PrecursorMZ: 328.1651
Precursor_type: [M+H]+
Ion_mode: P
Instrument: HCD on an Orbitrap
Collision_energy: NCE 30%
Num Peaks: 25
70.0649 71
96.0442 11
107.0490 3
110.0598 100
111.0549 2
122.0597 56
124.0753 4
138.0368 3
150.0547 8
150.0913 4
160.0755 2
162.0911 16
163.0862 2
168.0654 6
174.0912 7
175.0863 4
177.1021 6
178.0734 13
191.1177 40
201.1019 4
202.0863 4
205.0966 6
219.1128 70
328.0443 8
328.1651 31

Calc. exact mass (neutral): 327.1583. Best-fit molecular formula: C18H21N3O3. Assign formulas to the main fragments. 219.1128 C12H15N2O2+, 191.1177 C11H15N2O+, 178.0734 C9H10N2O2+, 162.0911 C10H12NO+, 122.0597 C7H8NO+, 110.0598 C6H8NO+, 96.0442 C5H6NO+, 70.0649 C4H8N+. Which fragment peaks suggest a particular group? 70.0649 = pyrrolinium (proline/pyrrolidine immonium). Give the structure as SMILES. c1cc(C)cnc1OC1CCN(C(=O)c2noc3c2CCCC3)C1.
